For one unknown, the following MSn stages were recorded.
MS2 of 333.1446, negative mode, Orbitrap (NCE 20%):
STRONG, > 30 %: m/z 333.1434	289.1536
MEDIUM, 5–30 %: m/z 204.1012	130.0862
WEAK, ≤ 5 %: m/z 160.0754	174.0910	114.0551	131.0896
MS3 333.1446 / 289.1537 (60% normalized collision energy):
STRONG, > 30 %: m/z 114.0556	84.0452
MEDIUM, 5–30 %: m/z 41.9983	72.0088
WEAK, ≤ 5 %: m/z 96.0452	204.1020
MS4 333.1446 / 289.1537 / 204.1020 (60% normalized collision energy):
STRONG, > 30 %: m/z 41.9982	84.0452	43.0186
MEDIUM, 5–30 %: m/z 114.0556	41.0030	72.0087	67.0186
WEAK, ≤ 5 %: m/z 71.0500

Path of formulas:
C17H21N2O5-, minus CO2 gives C16H21N2O3-, minus C4H7NO gives C12H14NO2-
{"adduct": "[M-H]-", "formula": "C17H22N2O5", "smiles": "CCC(NC(=O)c1ccc(CNC(=O)C2CCCO2)cc1)C(=O)O"}
